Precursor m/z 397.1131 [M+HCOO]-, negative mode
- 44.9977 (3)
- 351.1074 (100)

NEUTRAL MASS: 352.1147
FORMULA: C16H15F3N4O2
FRAGMENTS: 351.1074 C16H14F3N4O2-
GROUPS: amide; lactam; benzene ring; pyrazole; trifluoromethyl
SMILES: Cc1nn(CC(F)(F)F)cc1C(=O)Nc1ccc2c(c1)C(=O)NCC2
INSTRUMENT: Orbitrap ID-X
COLLISION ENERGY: NCE 20
